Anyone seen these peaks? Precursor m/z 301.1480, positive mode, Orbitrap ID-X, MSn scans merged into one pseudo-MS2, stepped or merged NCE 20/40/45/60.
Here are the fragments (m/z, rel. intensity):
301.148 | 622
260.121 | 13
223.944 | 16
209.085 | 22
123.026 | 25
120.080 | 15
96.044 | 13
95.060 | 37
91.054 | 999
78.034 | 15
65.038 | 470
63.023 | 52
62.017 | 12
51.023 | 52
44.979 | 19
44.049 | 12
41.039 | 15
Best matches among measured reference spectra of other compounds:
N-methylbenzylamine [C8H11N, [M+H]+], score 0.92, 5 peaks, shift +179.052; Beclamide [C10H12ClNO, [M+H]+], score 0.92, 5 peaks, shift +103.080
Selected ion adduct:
[M+H]+
Neutral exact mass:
300.1409
So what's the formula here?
C16H20N4S
In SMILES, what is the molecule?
Cc1nsc(N2CC3CN(Cc4ccccc4)CC3C2)n1
